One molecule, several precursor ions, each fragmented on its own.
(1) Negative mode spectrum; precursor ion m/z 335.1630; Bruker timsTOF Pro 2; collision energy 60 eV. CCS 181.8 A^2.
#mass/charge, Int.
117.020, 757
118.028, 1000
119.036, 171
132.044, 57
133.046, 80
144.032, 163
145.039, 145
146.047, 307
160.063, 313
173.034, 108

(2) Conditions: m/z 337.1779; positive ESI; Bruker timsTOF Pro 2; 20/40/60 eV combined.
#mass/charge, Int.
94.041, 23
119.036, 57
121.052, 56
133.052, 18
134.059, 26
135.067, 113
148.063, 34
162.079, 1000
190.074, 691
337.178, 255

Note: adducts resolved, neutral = 336.1703 from 335.1630 as [M-H]-; 336.1706 from 337.1779 as [M+H]+.
formula: C18H20N6O
fragments: from the [M+H]+ precursor, 190.074 C8H8N5O+; 162.079 C7H8N5+; 148.063 C6H6N5+; 121.052 C5H5N4+; 119.036 C5H3N4+
smiles: CN(CC(=O)N(C)C1Cc2ccccc2C1)c1ncnc2nc[nH]c12
name: N-(2,3-dihydro-1H-inden-2-yl)-N-methyl-2-[methyl(7H-purin-6-yl)amino]acetamide
